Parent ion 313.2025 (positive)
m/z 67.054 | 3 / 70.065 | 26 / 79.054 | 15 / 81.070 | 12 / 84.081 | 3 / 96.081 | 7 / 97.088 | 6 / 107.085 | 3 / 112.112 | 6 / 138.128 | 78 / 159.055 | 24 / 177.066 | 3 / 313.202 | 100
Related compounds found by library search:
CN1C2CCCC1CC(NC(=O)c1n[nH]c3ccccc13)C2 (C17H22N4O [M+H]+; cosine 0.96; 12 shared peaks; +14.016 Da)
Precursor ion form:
[M+H]+
Based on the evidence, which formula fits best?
C18H24N4O
What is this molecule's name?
granisetron
Structure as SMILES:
CN1C2CCCC1CC(NC(=O)c1nn(C)c3ccccc13)C2
Instrument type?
Orbitrap ID-X
Collision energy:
stepped or merged NCE 20/45/60
